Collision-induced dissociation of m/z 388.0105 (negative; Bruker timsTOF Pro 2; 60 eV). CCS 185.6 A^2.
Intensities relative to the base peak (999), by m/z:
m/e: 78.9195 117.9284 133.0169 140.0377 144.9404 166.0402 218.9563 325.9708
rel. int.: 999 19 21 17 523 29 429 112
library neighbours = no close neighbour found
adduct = [M-H]-
formula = C17H13BrFN3O2
precursor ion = C17H12BrFN3O2-
fragments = 218.9563 C9H4BrN2-, 144.9404 C3H2BrN2-, 78.9195 Br-
diagnostic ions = 78.9195 = bromide
smiles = COc1ccc(F)c(NC(=O)c2cccc(-n3cc(Br)cn3)c2)c1
